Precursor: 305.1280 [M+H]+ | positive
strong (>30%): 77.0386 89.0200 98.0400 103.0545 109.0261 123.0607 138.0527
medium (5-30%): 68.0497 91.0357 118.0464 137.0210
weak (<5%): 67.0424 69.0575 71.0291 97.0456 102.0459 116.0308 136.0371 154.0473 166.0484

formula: C14H16F4N2O
precursor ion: C14H17F4N2O+
fragments: 138.0527 C5H7F3N+, 137.0210 C5H4F3O+, 123.0607 C8H8F+, 109.0261 C4H4F3+, 103.0545 C8H7+, 98.0400 C5H5FN+, 89.0200 C4H3F2+, 77.0386 C6H5+
smiles: C1NCC(C(F)(F)F)C1C(=O)NCCc1ccccc1F
instrument: Bruker timsTOF Pro 2
collision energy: 60 eV
ccs: 163.1
